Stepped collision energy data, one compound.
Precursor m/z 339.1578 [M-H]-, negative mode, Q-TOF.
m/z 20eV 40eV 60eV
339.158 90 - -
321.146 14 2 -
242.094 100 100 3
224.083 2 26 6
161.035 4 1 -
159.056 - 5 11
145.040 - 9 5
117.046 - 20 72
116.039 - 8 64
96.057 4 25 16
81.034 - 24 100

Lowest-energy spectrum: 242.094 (C13H12N3O2-) on top. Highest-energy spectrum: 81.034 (C5H5O-) on top.
{"formula": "C17H20N6O2", "smiles": "Cn1cnnc1CC1(O)CCCN(C(=O)c2cccc3cn[nH]c23)C1"}
